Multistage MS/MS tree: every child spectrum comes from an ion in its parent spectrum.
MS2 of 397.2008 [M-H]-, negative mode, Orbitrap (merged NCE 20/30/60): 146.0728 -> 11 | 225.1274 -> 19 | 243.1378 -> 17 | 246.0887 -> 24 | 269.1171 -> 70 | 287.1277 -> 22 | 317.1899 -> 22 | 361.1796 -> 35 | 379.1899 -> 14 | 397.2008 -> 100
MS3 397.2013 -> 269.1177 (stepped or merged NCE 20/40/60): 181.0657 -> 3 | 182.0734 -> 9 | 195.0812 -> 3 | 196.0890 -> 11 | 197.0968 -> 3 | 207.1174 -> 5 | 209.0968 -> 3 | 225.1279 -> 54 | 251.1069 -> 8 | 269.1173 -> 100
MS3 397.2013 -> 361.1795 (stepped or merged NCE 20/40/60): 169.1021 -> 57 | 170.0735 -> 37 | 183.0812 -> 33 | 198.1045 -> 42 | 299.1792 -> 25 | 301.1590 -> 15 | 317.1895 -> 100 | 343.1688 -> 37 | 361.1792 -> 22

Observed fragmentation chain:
C24H29O5- -(C7H12O2)-> C17H17O3-
C24H29O5- -(H4O2)-> C24H25O3-
Q: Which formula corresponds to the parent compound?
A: C24H30O5
Q: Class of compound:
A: Lipids and lipid-like molecules > Fatty Acyls > Fatty alcohols
Q: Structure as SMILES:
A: C(=O)(O)CCCc1cccc2c1OC1CC(O)C(C=CC(O)C(C)CC#CC)C21
Q: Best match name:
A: beraprost
